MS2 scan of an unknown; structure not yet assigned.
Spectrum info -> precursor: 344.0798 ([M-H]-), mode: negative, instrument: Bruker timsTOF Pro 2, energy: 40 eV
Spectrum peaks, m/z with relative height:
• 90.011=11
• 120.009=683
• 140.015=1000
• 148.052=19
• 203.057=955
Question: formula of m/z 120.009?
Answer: C6H2NO2-
Question: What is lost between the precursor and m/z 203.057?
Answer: C6H4FNO2
Question: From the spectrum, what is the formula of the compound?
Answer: C15H12FN5O4
Question: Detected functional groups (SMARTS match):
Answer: amide, nitro, benzene ring, furan, aryl fluoride
Question: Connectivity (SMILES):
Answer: O=C(NCCc1nnc(-c2ccco2)[nH]1)c1ccc([N+](=O)[O-])cc1F
